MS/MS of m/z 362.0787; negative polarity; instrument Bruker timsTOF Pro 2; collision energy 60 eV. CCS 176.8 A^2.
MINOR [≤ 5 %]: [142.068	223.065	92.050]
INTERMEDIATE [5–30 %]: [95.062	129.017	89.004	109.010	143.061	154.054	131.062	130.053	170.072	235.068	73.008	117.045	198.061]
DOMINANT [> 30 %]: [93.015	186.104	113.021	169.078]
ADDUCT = [M-H]-
NEUTRAL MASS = 363.0853
PRECURSOR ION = C17H14F2N3O2S-
FRAGMENTS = 170.072 C10H8N3-, 154.054 C10H6N2-, 113.021 C6H3F2-, 92.050 C6H6N-, 73.008 C6H-
FORMULA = C17H15F2N3O2S
RDBE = 11
GROUPS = aniline nitrogen; sulfonamide; benzene ring; pyrazole; aryl fluoride
SMILES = Cc1cc(C)n(-c2ccccc2NS(=O)(=O)c2cc(F)ccc2F)n1
NAME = N-[2-(3,5-dimethyl-1H-pyrazol-1-yl)phenyl]-2,5-difluorobenzene-1-sulfonamide
